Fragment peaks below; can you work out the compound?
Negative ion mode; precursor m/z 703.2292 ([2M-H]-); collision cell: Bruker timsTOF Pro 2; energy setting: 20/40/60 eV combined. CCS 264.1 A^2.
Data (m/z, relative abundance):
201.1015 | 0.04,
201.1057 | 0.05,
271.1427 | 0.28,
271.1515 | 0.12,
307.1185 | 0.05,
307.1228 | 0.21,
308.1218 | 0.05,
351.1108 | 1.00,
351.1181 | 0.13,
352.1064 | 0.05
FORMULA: C17H21ClN2O4
SMILES: O=C(Nc1ccc(Cl)c(C(=O)O)c1)C1CCCN(C(=O)CCC)C1
NAME: 5-(1-butanoylpiperidine-3-amido)-2-chlorobenzoic acid
